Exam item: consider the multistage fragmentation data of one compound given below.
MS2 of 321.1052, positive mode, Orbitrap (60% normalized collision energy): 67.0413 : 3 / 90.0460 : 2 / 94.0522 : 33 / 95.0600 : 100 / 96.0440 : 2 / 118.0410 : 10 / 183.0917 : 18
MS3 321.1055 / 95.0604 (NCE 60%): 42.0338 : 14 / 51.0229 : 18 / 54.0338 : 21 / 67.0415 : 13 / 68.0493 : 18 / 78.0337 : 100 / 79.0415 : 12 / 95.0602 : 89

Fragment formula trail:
C19H17N2OS+, minus C14H10OS gives C5H7N2+
Question: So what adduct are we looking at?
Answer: [M+H]+
Question: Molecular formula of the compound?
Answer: C19H16N2OS
Question: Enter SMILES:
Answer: O=C(Nc1ccncc1)C(Sc1ccccc1)c1ccccc1
Question: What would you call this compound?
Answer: 2-phenyl-2-(phenylsulfanyl)-N-(pyridin-4-yl)acetamide
